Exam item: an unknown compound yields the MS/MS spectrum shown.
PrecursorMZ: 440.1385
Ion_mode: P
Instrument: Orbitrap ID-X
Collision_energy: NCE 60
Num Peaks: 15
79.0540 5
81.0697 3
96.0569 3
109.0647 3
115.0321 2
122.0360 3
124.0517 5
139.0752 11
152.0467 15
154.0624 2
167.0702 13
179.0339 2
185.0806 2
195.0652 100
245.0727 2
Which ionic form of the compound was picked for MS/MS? [M+H]+. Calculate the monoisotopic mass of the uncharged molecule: 439.1314. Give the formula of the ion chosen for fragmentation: C21H22N5O4S+. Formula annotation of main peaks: 195.0652 C10H11O4+, 167.0702 C9H11O3+, 152.0467 C8H8O3+. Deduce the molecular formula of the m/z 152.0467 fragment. C8H8O3+. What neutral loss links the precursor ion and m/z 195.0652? C11H11N5S. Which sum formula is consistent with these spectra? C21H21N5O4S. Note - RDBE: 14. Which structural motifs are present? amide; methoxy; benzene ring. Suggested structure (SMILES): CCc1nnc2sc(-c3ccc(NC(=O)c4cc(OC)c(OC)c(OC)c4)cc3)nn12.
